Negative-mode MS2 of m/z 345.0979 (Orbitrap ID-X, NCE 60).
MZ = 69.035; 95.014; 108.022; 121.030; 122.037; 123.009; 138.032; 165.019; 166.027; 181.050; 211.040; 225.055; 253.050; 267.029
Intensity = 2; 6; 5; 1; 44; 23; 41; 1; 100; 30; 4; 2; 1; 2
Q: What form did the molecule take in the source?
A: [M-H]-
Q: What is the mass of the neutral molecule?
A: 346.1053
Q: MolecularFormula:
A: C18H18O7
Q: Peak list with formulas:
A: 166.027 C8H6O4-; 138.032 C7H6O3-; 122.037 C7H6O2-
Q: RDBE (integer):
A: 10
Q: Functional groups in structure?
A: ester, ketone, phenol, methoxy, benzene ring
Q: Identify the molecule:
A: Monomethylsulochrin
Q: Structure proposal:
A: COC(=O)c1cc(O)cc(OC)c1C(=O)c1c(O)cc(C)cc1OC
